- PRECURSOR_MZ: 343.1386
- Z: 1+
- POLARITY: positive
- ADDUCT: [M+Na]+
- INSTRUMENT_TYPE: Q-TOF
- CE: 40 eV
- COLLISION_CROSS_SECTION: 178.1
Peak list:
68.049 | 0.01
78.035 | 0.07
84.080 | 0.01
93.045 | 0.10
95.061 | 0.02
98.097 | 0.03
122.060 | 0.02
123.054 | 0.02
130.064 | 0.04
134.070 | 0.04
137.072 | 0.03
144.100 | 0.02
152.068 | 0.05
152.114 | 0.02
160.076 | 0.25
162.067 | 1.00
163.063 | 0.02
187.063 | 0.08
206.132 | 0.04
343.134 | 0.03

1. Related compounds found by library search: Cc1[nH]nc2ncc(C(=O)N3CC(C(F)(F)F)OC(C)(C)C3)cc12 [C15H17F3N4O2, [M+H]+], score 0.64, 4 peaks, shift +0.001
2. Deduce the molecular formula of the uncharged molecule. C15H20N4O4
3. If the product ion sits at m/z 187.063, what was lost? C6H13NaO3
4. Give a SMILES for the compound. CCC(C)C(=O)NCC(=O)OCCn1nc2ccccn2c1=O
